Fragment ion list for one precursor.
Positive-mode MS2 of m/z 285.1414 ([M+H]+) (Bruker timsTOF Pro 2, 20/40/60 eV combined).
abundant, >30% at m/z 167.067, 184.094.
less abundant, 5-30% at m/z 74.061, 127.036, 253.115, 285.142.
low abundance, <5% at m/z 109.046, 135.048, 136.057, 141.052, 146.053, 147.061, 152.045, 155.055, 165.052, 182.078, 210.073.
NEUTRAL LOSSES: CH4O (methanol) to 253.115
FORMULA: C14H18F2N2O2
SMILES: COCC(N)C(=O)N1CCc2c(F)cc(F)cc2C1C
